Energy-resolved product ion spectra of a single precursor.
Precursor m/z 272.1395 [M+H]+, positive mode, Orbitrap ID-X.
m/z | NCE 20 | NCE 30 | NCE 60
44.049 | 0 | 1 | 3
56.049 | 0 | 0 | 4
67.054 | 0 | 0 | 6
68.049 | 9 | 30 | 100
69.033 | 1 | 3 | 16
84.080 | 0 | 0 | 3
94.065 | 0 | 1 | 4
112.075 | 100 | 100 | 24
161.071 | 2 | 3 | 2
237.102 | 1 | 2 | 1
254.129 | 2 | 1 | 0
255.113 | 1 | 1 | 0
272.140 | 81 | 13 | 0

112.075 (C6H10NO+) is most intense at low collision energy but is overtaken by 68.049 (C4H6N+) at high collision energy.
{"formula": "C15H17N3O2", "smiles": "O=C(CC1CCNC1)Nc1cccc(-c2cnco2)c1"}
